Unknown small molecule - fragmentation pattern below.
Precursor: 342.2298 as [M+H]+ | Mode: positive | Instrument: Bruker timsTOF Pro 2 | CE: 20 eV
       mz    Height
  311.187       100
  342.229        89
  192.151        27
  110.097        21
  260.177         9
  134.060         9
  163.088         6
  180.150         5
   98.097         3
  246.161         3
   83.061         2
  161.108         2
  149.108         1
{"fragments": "311.187 C18H23N4O+, 260.177 C15H22N3O+, 192.151 C11H18N3+, 134.060 C8H8NO+, 110.097 C7H12N+", "neutral_losses": "CH5N (methylamine) to 311.187", "formula": "C19H27N5O", "rdbe": "9", "groups": "amide, tertiary amine, pyridine, piperidine, pyrazole", "smiles": "c1cnn(C)c1C1C(CNC(=O)c2ccncc2CC)CCCN1C", "name": "3-ethyl-N-{[(2R,3S)-1-methyl-2-(1-methyl-1H-pyrazol-5-yl)piperidin-3-yl]methyl}pyridine-4-carboxamide"}
